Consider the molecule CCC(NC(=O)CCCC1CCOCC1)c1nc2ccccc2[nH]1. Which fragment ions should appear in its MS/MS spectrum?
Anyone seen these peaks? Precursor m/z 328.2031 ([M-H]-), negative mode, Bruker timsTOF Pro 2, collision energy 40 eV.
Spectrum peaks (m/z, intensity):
DOMINANT, 30-100% | 174.103
INTERMEDIATE, 5-30% | 117.046, 157.077, 170.119
MINOR, 0-5% | 328.204
Ion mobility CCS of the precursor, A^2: 183.5
